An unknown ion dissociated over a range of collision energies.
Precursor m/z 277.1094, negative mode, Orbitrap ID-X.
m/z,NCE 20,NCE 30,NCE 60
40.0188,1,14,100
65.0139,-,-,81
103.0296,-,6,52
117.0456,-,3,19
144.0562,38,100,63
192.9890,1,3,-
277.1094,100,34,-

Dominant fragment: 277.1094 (C16H13N4O-) at low energy, 40.0188 (C2H2N-) at high energy.
1. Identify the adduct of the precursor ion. [M-H]-
2. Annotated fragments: 144.0562 C8H6N3-, 65.0139 C3HN2-, 40.0188 C2H2N-
3. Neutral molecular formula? C16H14N4O
4. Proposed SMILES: O=C(NCc1ccccc1)c1cc(-c2ccncc2)n[nH]1
